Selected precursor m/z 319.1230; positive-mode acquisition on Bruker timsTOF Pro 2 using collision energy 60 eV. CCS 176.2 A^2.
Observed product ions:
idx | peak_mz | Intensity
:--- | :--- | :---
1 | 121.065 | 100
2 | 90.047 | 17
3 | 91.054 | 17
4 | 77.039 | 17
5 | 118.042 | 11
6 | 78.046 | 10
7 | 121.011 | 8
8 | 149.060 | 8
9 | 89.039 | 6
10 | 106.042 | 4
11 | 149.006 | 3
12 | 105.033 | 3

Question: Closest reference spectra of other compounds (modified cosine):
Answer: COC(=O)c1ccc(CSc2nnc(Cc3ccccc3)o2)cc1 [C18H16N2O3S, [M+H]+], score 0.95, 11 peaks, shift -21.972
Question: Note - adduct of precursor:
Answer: [M+H]+
Question: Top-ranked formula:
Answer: C15H18N4O2S
Question: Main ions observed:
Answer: 149.060 C9H9O2+; 121.065 C8H9O+; 121.011 C7H5S+; 118.042 C6H4N3+; 91.054 C7H7+; 90.047 C7H6+; 78.046 C6H6+; 77.039 C6H5+
Question: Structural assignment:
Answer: n1nnn(C2CCCC2)c1SCc1ccc(C(=O)OC)cc1
Question: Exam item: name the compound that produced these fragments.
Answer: methyl 4-{[(1-cyclopentyl-1H-1,2,3,4-tetrazol-5-yl)sulfanyl]methyl}benzoate
